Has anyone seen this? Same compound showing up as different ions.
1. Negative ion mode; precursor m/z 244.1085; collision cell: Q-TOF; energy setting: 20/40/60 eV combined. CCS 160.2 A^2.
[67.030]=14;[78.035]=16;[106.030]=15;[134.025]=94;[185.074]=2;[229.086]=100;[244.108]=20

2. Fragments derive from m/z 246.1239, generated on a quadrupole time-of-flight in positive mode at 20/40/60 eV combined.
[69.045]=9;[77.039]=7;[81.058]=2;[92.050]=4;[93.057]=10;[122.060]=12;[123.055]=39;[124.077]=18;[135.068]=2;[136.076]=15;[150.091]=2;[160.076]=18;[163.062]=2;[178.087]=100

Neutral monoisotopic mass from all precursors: 245.1158 from 244.1085 as [M-H]-; 245.1166 from 246.1239 as [M+H]+.
Formula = C13H15N3O2
Fragments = from the [M+H]+ precursor, 178.087 C10H12NO2+, 160.076 C10H10NO+, 136.076 C8H10NO+, 124.077 C7H10NO+, 123.055 C6H7N2O+
Smiles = COc1ccc(NC(=O)CCn2cccn2)cc1
Name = N-(4-methoxyphenyl)-3-(1H-pyrazol-1-yl)propanamide
